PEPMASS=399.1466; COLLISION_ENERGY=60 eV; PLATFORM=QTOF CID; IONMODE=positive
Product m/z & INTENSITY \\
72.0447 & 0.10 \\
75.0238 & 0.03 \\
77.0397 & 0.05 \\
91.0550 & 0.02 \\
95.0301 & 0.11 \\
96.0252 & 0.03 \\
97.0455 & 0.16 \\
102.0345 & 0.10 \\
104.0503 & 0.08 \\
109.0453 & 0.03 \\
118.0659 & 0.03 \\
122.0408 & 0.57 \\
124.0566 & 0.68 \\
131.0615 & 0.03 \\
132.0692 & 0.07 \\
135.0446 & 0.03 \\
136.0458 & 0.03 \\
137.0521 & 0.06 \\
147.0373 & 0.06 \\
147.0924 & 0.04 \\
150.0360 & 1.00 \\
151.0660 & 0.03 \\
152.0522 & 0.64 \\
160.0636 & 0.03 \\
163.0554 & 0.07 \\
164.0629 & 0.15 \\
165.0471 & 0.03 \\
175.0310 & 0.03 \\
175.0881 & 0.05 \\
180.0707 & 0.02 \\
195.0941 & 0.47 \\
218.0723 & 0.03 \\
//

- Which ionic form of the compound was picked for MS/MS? [M+H]+
- Elemental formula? C20H19FN4O4
- Annotated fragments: 152.0522 C8H7FNO+, 150.0360 C8H5FNO+, 124.0566 C7H7FN+
- double_bond_equivalents: 13
- What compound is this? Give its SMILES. CN(C)C(=O)c1cc(NCc2noc(C3COc4ccccc4O3)n2)ccc1F
